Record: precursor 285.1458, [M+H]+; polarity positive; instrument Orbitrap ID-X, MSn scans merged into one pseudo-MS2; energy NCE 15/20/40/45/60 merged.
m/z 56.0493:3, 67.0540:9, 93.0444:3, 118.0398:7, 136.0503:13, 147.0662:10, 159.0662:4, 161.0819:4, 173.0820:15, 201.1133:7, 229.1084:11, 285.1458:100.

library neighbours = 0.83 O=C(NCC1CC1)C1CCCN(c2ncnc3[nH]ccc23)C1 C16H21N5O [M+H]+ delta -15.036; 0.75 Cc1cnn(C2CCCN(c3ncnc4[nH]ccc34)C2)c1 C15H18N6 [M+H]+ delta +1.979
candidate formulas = C14H16N6O (-0.1 ppm), C16H19F3O (-1.0 ppm), C11H25FN2OS2 (-2.5 ppm), C13H26ClFOS (+2.9 ppm), C19H18F2 (+3.0 ppm); 14 CHNOPSFCl formulas within 5 ppm
formula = C14H16N6O
rdbe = 10
groups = piperidine, pyrimidine
smiles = Cc1noc(C2CCCN(c3ncnc4[nH]ccc34)C2)n1
